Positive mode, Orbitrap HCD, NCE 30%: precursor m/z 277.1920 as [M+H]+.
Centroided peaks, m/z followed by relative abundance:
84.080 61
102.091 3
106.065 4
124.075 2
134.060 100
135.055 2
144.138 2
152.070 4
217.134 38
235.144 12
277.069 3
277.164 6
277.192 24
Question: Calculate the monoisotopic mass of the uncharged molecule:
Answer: 276.1838
Question: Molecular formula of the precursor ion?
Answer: C16H25N2O2+
Question: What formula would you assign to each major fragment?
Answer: 217.134 C13H17N2O+; 134.060 C8H8NO+; 84.080 C5H10N+
Question: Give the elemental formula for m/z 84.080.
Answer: C5H10N+
Question: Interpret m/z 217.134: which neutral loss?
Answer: C3H8O
Question: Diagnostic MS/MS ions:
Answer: 84.080 = tetrahydropyridinium (piperidine type)
Question: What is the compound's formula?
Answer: C16H24N2O2
Question: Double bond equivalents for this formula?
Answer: 6
Question: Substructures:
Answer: amide, pyridine, piperidine
Question: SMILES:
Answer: CC(C)OC1CCN(C(=O)CCc2cccnc2)CC1
